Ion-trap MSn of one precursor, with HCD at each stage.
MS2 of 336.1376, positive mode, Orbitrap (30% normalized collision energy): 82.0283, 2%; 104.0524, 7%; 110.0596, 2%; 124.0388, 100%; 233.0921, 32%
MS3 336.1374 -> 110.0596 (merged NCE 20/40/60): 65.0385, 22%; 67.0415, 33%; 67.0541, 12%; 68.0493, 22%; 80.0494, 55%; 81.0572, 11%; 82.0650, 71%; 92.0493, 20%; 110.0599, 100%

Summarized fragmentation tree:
C16H22N3O3S+ -(C10H14N2O2S)-> C6H8NO+
Question: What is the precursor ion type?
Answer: [M+H]+
Question: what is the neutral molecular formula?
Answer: C16H21N3O3S
Question: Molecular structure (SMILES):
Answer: Cc1noc(C)c1C(=O)NCC(c1ccoc1)N1CCSCC1
